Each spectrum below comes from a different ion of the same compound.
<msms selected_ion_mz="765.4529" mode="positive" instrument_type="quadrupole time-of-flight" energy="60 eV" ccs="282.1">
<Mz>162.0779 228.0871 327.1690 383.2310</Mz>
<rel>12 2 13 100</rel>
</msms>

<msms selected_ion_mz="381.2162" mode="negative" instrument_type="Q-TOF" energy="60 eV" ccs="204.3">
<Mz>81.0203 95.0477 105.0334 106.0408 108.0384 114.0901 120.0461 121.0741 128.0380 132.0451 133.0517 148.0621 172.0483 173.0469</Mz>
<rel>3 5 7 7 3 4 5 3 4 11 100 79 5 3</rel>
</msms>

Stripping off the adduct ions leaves 382.2228 from 765.4529 as [2M+H]+; 382.2235 from 381.2162 as [M-H]-.
Formula: C19H26N8O
Annotate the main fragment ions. from the [M-H]- precursor, 133.0517 C6H5N4-; 128.0380 C8H4N2-; 106.0408 C5H4N3-
Q: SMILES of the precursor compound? Cc1nnc2ccc(NCC3CC(=O)N(C(C)(C)C)C3c3cnn(C)c3)nn12
